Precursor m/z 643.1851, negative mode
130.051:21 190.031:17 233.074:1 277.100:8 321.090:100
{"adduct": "[2M-H]-", "formula": "C15H15FN2O5", "precursor_ion": "C30H29F2N4O10-", "smiles": "O=C1CC(C(=O)N2CCOC(C(=O)O)C2)c2ccc(F)cc2N1", "instrument": "Bruker timsTOF Pro 2", "collision_energy": "40 eV", "ccs": "223.3"}
